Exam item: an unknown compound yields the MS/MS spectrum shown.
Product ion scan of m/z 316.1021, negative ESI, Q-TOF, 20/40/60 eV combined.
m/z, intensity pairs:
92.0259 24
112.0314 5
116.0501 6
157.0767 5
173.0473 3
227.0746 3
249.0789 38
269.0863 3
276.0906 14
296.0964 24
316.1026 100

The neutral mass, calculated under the [M-H]- assumption, is 316.1021 + 1.0073 = 317.1094 Da.
With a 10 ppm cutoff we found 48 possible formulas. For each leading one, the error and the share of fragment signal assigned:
C12H22F3NOS2 -0.4 ppm, 68%
C15H13F2N5O +1.8 ppm, 81%
C15H21F2NS2 +3.2 ppm, 65%
C10H13F6N5 +5.9 ppm, 76%
Top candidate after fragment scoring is C15H13F2N5O at +1.8 ppm with RDBE 11.
The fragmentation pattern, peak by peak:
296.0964 C15H11FN5O-, loss of hydrogen fluoride (FH)
276.0906 C15H10N5O-, loss of F2H2
249.0789 C14H9N4O-, loss of CH3F2N
112.0314 C4H3FN3-, loss of C11H9FN2O
92.0259 C4H2N3-, loss of C11H10F2N2O
Q: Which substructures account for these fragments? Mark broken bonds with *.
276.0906 *C(*)n1cc(NC(=O)c2cn(-c3ccccc3)nc2C)cn1
The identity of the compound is Cc1nn(-c2ccccc2)cc1C(=O)Nc1cnn(C(F)F)c1, formula C15H13F2N5O.
